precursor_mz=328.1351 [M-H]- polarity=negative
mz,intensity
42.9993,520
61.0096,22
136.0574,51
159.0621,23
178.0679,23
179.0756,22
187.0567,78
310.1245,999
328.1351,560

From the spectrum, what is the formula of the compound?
C17H20BNO5
Key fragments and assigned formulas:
310.1245 C17H17BNO4-; 187.0567 C10H8BO3-; 136.0574 C6H7BNO2-; 42.9993 BO2-
Tentative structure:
C12CCC(CC1C(=O)NC(Cc1coc3ccccc13)B(O)O)O2
Instrument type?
Orbitrap ID-X, MSn scans merged into one pseudo-MS2
Energy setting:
merged NCE 20/30/40/60
